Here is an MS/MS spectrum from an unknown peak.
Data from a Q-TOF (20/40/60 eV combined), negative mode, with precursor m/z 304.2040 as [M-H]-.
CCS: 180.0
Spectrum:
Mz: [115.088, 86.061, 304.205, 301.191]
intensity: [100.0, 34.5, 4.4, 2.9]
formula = C17H27N3O2
groups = amide, urea, benzene ring
smiles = CC(NC(=O)NCC(C)(C)C(N)=O)C(C)(C)c1ccccc1
